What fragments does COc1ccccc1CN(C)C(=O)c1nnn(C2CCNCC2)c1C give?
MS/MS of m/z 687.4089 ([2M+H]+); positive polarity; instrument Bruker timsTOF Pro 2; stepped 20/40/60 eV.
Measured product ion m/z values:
{"mz": 344.2089, "int": 1.00} "C18H26N5O2+"
{"mz": 121.0653, "int": 0.79} "C8H9O+"
{"mz": 91.0547, "int": 0.10} "C7H7+"
{"mz": 273.1597, "int": 0.06}
{"mz": 82.0655, "int": 0.05} "C5H8N+"
{"mz": 261.1353, "int": 0.03} "C13H17N4O2+"
{"mz": 93.0703, "int": 0.03} "C7H9+"
{"mz": 84.0811, "int": 0.03} "C5H10N+"
{"mz": 244.1338, "int": 0.03}
{"mz": 153.1389, "int": 0.02}
